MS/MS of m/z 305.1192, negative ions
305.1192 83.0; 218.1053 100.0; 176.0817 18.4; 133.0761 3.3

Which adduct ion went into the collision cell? [M-H]-
What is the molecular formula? C13H18N6OS
Annotation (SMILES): CCc1nsc(NCC2CCn3ncc(C(N)=O)c3C2)n1
Compound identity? 5-{[(3-ethyl-1,2,4-thiadiazol-5-yl)amino]methyl}-4H,5H,6H,7H-pyrazolo[1,5-a]pyridine-3-carboxamide
Instrument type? Bruker timsTOF Pro 2
CE: stepped 20/40/60 eV
CCS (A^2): 184.3
